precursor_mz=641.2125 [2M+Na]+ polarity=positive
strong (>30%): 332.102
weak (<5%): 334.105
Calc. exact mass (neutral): 309.1113. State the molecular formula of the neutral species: C17H15N3O3. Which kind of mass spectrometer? Bruker timsTOF Pro 2. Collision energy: 40 eV. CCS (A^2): 224.3.
